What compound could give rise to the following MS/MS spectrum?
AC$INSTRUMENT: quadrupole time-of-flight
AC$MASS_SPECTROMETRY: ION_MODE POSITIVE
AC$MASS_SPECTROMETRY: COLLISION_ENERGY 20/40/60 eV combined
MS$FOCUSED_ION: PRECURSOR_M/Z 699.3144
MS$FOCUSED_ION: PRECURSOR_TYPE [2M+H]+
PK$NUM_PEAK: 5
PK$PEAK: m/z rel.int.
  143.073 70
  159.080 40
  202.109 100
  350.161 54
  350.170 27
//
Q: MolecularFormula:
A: C19H19N5O2
Q: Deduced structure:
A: CC(Oc1ccccc1)C(=O)Nc1ccccc1-c1nnnn1C1CC1
Q: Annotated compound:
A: N-[2-(1-cyclopropyl-1H-1,2,3,4-tetrazol-5-yl)phenyl]-2-phenoxypropanamide
